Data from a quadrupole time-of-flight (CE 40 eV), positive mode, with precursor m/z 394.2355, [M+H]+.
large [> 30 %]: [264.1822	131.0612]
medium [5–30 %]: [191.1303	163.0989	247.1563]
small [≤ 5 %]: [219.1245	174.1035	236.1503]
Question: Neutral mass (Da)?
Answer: 393.2277
Question: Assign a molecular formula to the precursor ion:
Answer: C21H28N7O+
Question: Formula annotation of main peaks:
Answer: 264.1822 C13H22N5O+, 247.1563 C13H19N4O+, 219.1245 C11H15N4O+, 191.1303 C10H15N4+, 163.0989 C8H11N4+, 131.0612 C8H7N2+
Question: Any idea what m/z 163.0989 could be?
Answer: C8H11N4+
Question: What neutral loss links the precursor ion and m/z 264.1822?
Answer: C8H6N2
Question: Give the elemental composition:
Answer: C21H27N7O
Question: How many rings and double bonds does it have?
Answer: 12
Question: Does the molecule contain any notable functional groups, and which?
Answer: amide, secondary amine, benzene ring, pyrrolidine, imidazole, pyrimidine
Question: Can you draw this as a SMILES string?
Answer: Cc1nc(C(=O)N(C)C)nc(N2CCC(NCc3ccc4[nH]cnc4c3)C2)c1C
